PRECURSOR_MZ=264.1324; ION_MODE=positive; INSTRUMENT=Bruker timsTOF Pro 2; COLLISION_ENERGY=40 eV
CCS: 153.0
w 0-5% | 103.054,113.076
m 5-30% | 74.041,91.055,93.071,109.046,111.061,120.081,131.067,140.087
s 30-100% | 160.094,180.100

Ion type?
[M+H]+
Neutral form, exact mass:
263.1245
Formula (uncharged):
C11H16F3N3O
Ring/double-bond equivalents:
4
Structure, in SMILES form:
Cc1noc(CN2CCC(C(F)(F)F)C2(C)C)n1
